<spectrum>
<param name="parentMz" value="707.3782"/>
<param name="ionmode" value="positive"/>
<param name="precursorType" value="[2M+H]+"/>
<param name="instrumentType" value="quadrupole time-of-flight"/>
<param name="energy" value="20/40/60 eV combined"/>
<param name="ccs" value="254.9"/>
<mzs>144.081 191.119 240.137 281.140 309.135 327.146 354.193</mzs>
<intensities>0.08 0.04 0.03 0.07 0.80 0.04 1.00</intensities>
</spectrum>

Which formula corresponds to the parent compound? C19H23N5O2. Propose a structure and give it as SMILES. c1(NCc2cc(-c3cnn(C)c3C)no2)cc(C(=O)N(C)C)ccc1C.
